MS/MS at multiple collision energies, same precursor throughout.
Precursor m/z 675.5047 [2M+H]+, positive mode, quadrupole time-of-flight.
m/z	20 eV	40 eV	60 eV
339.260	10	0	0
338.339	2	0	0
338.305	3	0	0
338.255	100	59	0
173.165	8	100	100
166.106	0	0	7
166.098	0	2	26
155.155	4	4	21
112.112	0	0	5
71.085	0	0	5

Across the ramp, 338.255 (C17H32N5O2+) is the base peak at the low end and 173.165 (C9H21N2O+) at the high end.
State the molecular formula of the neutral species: C17H31N5O2. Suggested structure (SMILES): N1(C(=O)Nc2c(C)nn(CC)c2C)CCN(CC(C)(C)O)CC1C.
